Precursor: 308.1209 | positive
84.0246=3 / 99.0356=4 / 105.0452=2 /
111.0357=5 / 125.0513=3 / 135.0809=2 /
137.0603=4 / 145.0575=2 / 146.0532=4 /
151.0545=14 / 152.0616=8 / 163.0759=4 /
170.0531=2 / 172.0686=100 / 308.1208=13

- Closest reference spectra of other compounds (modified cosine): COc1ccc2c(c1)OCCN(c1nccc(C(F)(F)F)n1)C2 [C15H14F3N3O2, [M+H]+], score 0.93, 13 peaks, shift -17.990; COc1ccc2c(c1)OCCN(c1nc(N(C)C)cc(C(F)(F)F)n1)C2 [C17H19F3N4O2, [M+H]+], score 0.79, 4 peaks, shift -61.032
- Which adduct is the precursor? [M+H]+
- Proposed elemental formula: C15H15F2N3O2
- Which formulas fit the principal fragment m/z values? 172.0686 C7H8F2N3+, 163.0759 C10H11O2+, 152.0616 C7H7FN3+, 146.0532 C5H6F2N3+, 111.0357 C5H4FN2+
- Neutral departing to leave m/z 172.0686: C8H8O2
- Which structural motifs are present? methoxy; benzene ring; pyrimidine
- SMILES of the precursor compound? COc1ccc2c(c1)OCCN(c1nccc(C(F)F)n1)C2
- Instrument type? Bruker timsTOF Pro 2
- Collision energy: 20/40/60 eV combined
- CCS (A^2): 167.4
